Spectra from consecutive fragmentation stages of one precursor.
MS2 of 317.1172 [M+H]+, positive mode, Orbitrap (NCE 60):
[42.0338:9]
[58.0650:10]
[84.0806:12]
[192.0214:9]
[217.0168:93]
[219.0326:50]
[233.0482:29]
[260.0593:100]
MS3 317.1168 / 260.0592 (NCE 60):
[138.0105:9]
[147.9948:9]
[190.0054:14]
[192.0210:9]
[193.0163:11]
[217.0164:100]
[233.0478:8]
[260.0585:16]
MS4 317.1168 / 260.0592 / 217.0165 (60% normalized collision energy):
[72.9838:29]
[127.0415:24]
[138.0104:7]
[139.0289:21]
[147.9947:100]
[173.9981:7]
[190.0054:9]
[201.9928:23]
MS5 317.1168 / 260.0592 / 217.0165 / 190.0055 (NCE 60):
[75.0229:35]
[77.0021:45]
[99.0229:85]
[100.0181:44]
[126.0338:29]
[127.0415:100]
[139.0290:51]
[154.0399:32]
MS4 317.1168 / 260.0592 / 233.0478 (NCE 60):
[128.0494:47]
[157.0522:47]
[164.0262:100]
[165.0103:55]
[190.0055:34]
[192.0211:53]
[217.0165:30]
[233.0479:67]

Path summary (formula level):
C16H18ClN4O+, minus C3H7N gives C13H11ClN3O+, minus C2H5N gives C11H6ClN2O+, minus CHN gives C10H5ClNO+
C16H18ClN4O+, minus C3H7N gives C13H11ClN3O+, minus CHN gives C12H10ClN2O+
1. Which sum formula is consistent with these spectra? C16H17ClN4O
2. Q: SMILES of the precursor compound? Cc1nc(N2CCN(C)CC2)c2oc3ccc(Cl)cc3c2n1
3. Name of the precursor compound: H4 Receptor antagonist 1
